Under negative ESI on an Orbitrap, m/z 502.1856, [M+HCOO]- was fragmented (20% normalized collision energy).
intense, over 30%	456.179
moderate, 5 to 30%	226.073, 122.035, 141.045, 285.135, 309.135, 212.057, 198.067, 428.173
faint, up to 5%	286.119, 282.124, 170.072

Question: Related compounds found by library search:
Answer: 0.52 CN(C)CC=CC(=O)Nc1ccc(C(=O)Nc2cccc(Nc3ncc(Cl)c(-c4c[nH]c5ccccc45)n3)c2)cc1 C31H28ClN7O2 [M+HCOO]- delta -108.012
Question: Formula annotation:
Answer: C24H23N7O3
Question: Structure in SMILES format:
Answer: n1(CC(=O)NCc2ccccc2CN2CCCC2=O)cnc2c(nnn2-c2ccccc2)c1=O
